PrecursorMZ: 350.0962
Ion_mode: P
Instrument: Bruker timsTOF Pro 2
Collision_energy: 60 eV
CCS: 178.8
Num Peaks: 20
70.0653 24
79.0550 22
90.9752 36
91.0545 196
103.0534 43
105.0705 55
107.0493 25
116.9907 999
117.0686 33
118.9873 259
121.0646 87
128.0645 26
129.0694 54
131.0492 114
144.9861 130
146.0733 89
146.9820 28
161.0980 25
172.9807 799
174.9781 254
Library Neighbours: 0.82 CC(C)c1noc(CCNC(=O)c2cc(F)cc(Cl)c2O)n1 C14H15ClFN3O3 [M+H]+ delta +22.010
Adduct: [M+H]+
Formula: C18H17ClFNO3
Fragments: 172.9807 C7H3ClFO2+, 144.9861 C6H3ClFO+, 131.0492 C9H7O+, 116.9907 C5H3ClF+, 91.0545 C7H7+
Diagnostic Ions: 91.0545 = benzyl/tropylium, 70.0653 = pyrrolinium (proline/pyrrolidine immonium)
Smiles: c1c(F)cc(Cl)c(O)c1C(=O)N1CCC(c2ccccc2OC)C1
Name: 2-chloro-4-fluoro-6-[3-(2-methoxyphenyl)pyrrolidine-1-carbonyl]phenol
